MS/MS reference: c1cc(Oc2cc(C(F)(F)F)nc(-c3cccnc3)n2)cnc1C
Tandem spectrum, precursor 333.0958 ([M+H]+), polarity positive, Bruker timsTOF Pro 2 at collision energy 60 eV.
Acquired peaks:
65.039;7
78.034;46 "C5H4N+"
80.050;16 "C5H6N+"
92.050;29 "C6H6N+"
105.045;100
110.061;21 "C6H8NO+"
129.046;16
135.056;38
198.040;10
204.037;7
221.084;8
224.044;39 "C10H5F3N3+"
